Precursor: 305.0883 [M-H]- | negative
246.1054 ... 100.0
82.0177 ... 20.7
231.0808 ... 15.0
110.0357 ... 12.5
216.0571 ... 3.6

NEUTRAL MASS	306.0951
FORMULA	C14H15FN4OS
PRECURSOR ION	C14H14FN4OS-
FRAGMENTS	82.0177 C3H2N2O-
SMILES	CC1c2ccc(F)cc2CCN1CC(=O)Nc1nncs1
NAME	2-(6-fluoro-1-methyl-1,2,3,4-tetrahydroisoquinolin-2-yl)-N-(1,3,4-thiadiazol-2-yl)acetamide
INSTRUMENT	Bruker timsTOF Pro 2
COLLISION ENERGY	40 eV
CCS	171.6
